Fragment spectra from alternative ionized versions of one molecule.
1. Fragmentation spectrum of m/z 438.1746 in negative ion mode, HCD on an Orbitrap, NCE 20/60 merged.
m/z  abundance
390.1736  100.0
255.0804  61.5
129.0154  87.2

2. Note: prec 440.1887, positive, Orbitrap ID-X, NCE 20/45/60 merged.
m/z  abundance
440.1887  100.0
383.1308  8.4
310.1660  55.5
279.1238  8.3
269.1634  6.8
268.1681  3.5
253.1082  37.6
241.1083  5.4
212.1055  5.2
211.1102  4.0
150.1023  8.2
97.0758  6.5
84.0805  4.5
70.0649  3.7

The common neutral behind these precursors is 439.1819 from 438.1746 as [M-H]-, 439.1814 from 440.1887 as [M+H]+.
- From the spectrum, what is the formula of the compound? C23H23F2N5O2
- Determine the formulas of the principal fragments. from the [M+H]+ precursor, 310.1660 C17H20N5O+, 279.1238 C16H15N4O+, 253.1082 C14H13N4O+, 150.1023 C8H12N3+, 97.0758 C5H9N2+
- Write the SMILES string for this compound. CN1CCN(c2ccc(-c3cccc(NC(=O)COc4ccc(F)cc4F)c3)nn2)CC1
